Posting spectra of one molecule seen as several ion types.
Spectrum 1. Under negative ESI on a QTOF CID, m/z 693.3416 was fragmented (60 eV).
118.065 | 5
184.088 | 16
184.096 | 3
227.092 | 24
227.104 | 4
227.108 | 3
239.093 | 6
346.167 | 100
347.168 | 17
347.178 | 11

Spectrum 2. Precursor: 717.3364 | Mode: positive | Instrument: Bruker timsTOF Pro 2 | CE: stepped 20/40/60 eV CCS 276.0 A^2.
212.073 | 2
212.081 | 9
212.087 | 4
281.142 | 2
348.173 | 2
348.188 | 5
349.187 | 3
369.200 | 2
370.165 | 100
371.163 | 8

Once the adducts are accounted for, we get 347.1744 from 693.3416 as [2M-H]-, 347.1736 from 717.3364 as [2M+Na]+.
FORMULA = C20H21N5O
FRAGMENTS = from the [2M-H]- precursor, 346.167 C20H20N5O-, 239.093 C13H11N4O-, 227.092 C12H11N4O-, 184.088 C11H10N3-, 118.065 C8H8N-
SMILES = n1[nH]c(-c2ccc(C(=O)N3CCCC3c3ccc[nH]3)cc2)nc1C1CC1
